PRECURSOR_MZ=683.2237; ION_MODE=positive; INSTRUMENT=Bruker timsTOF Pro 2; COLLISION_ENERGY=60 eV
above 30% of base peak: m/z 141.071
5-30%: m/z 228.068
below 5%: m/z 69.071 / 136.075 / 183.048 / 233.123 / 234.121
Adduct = [2M+H]+
Formula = C19H19NO3S
Fragments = 141.071 C11H9+
Groups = sulfone; alcohol; aniline nitrogen; benzene ring
Smiles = O=S(=O)(CCO)c1ccc(NCc2ccc3ccccc3c2)cc1
